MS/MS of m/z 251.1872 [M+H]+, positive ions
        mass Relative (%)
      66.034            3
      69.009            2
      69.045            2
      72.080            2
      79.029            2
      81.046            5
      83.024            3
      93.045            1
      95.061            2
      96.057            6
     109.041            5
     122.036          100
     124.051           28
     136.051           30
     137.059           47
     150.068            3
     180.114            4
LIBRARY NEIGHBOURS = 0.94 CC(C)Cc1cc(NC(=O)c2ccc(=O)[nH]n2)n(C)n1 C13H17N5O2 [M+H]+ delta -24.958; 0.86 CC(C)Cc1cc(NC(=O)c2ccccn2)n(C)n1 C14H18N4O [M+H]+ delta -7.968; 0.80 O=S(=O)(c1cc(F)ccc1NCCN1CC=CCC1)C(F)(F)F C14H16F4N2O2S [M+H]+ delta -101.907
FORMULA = C13H22N4O
FRAGMENTS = 137.059 C6H7N3O+; 136.051 C6H6N3O+; 122.036 C5H4N3O+
SMILES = CC(C)Cc1cc(NC(=O)N2CCCC2)n(C)n1
INSTRUMENT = Bruker timsTOF Pro 2
COLLISION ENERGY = 60 eV
CCS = 164.9
